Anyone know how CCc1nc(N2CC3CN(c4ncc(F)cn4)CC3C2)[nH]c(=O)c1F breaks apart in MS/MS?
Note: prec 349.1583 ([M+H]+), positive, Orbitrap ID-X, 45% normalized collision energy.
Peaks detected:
44.050:31 126.046:44 140.062:100 170.073:54 176.062:19 184.088:83 192.093:29 349.158:93
